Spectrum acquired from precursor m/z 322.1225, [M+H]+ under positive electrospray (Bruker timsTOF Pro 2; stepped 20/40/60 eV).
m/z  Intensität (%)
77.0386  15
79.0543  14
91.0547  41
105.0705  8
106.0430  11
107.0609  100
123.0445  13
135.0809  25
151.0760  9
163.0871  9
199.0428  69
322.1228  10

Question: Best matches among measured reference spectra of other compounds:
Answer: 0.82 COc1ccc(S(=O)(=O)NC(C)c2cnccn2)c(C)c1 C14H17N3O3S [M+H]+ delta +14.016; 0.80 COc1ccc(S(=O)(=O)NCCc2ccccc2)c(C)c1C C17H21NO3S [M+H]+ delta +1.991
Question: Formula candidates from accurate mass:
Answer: C10H22F2NO6P (-0.2 ppm), C15H19N3O3S (+1.6 ppm), C11H18F2N5O2P (-4.3 ppm), C9H20N7O2PS (+4.8 ppm), C12H23N3O3S2 (-8.9 ppm); 51 CHNOPSFCl formulas within 10 ppm
Question: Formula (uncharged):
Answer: C15H19N3O3S
Question: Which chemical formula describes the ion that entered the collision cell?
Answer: C15H20N3O3S+
Question: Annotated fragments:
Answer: 199.0428 C9H11O3S+, 135.0809 C9H11O+, 107.0609 C6H7N2+, 105.0705 C8H9+, 91.0547 C7H7+, 79.0543 C6H7+, 77.0386 C6H5+
Question: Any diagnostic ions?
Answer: 77.0386 = phenyl
Question: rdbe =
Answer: 8
Question: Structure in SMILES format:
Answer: CCOc1ccc(S(=O)(=O)NC(C)c2cnccn2)cc1C
